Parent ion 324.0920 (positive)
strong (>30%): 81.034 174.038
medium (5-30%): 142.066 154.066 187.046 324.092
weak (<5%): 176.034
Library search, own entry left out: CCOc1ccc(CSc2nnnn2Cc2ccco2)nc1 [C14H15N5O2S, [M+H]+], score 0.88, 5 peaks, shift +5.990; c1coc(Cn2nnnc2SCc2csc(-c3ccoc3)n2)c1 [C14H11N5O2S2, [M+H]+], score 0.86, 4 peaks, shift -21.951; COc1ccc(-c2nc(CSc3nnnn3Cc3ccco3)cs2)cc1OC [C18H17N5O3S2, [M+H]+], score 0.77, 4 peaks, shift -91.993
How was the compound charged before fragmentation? [M+H]+
Exact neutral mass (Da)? 323.0841
State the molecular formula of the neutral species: C16H13N5OS
Annotated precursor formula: C16H14N5OS+
Detected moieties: thioether; benzene ring; pyridine; furan
Give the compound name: 8-[({1-[(furan-2-yl)methyl]-1H-1,2,3,4-tetrazol-5-yl}sulfanyl)methyl]quinoline
Give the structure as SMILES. c1coc(Cn2nnnc2SCc2cccc3cccnc23)c1
Instrument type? Bruker timsTOF Pro 2
Which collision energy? 20 eV
CCS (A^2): 170.5
